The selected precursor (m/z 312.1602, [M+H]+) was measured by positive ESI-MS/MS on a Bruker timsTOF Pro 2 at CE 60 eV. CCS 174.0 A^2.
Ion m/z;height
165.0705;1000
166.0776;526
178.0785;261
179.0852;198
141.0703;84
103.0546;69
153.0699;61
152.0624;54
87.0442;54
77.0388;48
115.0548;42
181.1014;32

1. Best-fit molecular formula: C19H21NO3
2. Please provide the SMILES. O=C(NCCc1cccc(-c2ccccc2)c1)C1COCCO1
3. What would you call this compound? N-(2-{[1,1'-biphenyl]-3-yl}ethyl)-1,4-dioxane-2-carboxamide
